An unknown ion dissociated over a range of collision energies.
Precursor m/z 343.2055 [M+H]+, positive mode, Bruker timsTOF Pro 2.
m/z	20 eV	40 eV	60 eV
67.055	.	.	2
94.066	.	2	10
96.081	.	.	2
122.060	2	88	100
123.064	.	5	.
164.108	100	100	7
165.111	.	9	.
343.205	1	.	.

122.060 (C7H8NO+) becomes the base peak at high energy, while 164.108 (C10H14NO+) holds that role at low energy.
{"formula": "C17H30N2O3S", "smiles": "CCC(CC)(CNC(=O)c1cc(C)n(C(C)C)c1C)S(C)(=O)=O"}
